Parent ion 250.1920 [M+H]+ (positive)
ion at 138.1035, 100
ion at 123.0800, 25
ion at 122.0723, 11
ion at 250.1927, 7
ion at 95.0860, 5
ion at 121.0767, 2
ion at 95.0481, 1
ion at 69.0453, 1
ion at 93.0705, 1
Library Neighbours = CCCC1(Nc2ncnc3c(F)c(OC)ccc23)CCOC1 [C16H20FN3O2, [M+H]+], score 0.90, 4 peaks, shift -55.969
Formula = C14H23N3O
Fragments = 138.1035 C7H12N3+, 122.0723 C6H8N3+, 95.0860 C7H11+
Rdbe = 5
Smiles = CC(C)c1nccc(NC2CCCCC2CO)n1
Instrument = Bruker timsTOF Pro 2
Collision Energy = 40 eV
Ccs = 162.3
